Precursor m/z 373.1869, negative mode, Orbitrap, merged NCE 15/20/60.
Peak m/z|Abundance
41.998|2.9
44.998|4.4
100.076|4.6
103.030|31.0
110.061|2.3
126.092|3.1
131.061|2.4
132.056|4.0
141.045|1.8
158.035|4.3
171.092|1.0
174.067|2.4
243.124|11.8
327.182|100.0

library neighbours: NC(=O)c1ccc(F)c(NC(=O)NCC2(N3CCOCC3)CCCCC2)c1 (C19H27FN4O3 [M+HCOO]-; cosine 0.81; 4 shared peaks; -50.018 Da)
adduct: [M+HCOO]-
neutral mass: 328.1899
formula: C18H24N4O2
fragments: 327.182 C18H23N4O2-, 243.124 C13H15N4O-, 103.030 C6H3N2-
groups: amide, nitrile, pyridine, piperidine
smiles: CCC(C)C(=O)N1CCCC(C(=O)NCc2ccnc(C#N)c2)C1
